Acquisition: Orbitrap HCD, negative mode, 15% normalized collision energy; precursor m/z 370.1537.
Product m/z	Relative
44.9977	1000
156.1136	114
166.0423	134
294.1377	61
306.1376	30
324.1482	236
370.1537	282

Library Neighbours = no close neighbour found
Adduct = [M+HCOO]-
Formula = C16H24ClN3O2
Fragments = 324.1482 C16H23ClN3O2-, 306.1376 C16H21ClN3O-, 294.1377 C15H21ClN3O-, 166.0423 C9H9ClN-, 156.1136 C7H14N3O-
Smiles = NC1CCCC1CNC(=O)NCC(CO)c1ccc(Cl)cc1
